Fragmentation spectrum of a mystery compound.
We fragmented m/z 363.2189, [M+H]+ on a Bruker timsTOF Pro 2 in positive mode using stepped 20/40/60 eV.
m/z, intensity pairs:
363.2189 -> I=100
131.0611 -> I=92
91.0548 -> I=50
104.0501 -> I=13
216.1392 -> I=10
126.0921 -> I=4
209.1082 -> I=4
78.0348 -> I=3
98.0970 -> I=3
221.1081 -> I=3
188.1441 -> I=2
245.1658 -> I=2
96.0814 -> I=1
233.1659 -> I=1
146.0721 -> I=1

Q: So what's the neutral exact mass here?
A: 362.2107
Q: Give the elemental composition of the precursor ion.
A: C22H27N4O+
Q: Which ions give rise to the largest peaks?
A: 216.1392 C14H18NO+; 209.1082 C14H13N2+; 131.0611 C8H7N2+; 126.0921 C7H12NO+; 104.0501 C7H6N+; 98.0970 C6H12N+; 91.0548 C7H7+; 78.0348 C5H4N+
Q: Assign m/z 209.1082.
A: C14H13N2+
Q: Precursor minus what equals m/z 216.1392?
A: C8H9N3
Q: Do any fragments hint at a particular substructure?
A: 91.0548 = benzyl/tropylium
Q: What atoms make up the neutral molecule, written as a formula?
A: C22H26N4O
Q: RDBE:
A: 12
Q: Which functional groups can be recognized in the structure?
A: amide, tertiary amine, benzene ring, pyridine, piperidine, pyrazole
Q: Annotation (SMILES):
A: CC1(C(=O)NCc2cnn3ccccc23)CCN(Cc2ccccc2)CC1
